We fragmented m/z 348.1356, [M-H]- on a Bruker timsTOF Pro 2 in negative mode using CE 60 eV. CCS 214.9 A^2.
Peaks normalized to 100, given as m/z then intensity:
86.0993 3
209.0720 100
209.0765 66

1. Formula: C20H19N3O3
2. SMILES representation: CC(=O)N1CCCC1C(=O)Nc1ccc(-c2nc3ccccc3o2)cc1
